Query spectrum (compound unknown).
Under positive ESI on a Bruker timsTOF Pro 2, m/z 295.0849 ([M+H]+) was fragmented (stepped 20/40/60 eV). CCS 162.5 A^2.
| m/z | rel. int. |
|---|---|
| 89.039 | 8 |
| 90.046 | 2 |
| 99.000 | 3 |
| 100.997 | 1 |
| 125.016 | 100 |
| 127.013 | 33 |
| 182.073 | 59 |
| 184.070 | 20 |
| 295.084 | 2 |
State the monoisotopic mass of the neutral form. 294.0771. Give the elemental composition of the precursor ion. C14H16ClN2O3+. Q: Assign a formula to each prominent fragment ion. 182.073 C10H13ClN+, 125.016 C7H6Cl+, 89.039 C7H5+. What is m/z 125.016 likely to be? C7H6Cl+. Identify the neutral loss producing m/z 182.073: C4H3NO3. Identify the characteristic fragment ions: 125.016 = chlorobenzyl. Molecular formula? C14H15ClN2O3. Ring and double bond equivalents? 8. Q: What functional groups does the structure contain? carboxylic acid, tertiary amine, benzene ring, aryl chloride. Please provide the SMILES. CCN(Cc1nc(C(=O)O)co1)Cc1ccccc1Cl. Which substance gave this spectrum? 2-({[(2-chlorophenyl)methyl](ethyl)amino}methyl)-1,3-oxazole-4-carboxylic acid.
